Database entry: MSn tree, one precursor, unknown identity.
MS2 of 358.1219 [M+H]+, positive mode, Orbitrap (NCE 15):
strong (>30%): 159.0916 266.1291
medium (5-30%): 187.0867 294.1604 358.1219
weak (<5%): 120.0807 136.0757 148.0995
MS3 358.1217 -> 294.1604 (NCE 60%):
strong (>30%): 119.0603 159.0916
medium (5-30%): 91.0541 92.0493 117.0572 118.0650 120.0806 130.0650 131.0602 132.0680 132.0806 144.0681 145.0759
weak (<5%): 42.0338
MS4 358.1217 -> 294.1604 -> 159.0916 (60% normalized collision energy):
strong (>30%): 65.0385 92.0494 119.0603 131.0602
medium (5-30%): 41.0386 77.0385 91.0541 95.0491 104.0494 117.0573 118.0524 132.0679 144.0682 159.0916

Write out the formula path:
C18H20N3O3S+ -(O2S)-> C18H20N3O+ -(C8H9NO)-> C10H11N2+
- Formula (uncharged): C18H19N3O3S
- Translate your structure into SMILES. CN(C(=O)CN1c2ccccc2N(C2CC2)S1(=O)=O)c1ccccc1
